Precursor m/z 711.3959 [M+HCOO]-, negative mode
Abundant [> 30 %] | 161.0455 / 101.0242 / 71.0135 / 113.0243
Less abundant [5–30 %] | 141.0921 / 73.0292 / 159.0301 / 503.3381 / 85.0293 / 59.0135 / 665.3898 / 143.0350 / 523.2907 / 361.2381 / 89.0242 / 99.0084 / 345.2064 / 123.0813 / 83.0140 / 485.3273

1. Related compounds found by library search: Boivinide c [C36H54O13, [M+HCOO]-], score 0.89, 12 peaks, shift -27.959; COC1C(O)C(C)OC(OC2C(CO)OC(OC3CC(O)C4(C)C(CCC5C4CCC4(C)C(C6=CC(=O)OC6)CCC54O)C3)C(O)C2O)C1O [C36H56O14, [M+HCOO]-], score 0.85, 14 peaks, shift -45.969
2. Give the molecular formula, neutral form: C36H58O11
3. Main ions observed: 161.0455 C6H9O5-; 101.0242 C4H5O3-; 71.0135 C3H3O2-
4. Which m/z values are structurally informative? 113.0243 = hexuronic-acid or hexose ring fragment, 59.0135 = acetate or sugar cross-ring ion
5. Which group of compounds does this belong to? Lipids and lipid-like molecules > Steroids and steroid derivatives > Steroidal glycosides
6. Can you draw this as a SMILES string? C12(C)CC(=O)C3(C)C4CC(O)C(OC5OC(CO)C(O)C(O)C5O)C(C)(C)C4=CCC3C1(C)CC(O)C2C(C)(O)C(O)CC=C(C)C
7. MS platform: Orbitrap ID-X
8. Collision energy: NCE 30
